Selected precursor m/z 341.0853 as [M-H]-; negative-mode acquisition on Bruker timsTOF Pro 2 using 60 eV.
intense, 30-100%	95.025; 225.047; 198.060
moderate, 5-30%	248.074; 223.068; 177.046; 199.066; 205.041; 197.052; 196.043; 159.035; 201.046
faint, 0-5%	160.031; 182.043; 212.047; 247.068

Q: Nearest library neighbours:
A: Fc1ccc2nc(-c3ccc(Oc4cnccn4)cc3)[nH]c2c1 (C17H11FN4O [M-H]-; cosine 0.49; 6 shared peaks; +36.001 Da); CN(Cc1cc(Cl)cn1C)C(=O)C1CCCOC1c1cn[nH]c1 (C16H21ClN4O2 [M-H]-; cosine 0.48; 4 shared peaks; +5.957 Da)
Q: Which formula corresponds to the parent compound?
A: C17H12F2N4O2
Q: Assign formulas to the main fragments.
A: 225.047 C13H6FN2O-, 205.041 C13H5N2O-, 198.060 C12H7FN2-, 177.046 C12H5N2-, 95.025 C4H3N2O-
Q: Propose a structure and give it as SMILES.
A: c1cc(F)cc(Nc2ccccc2F)c1NC(=O)c1ccc(=O)[nH]n1
Q: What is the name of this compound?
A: N-{4-fluoro-2-[(2-fluorophenyl)amino]phenyl}-6-oxo-1,6-dihydropyridazine-3-carboxamide
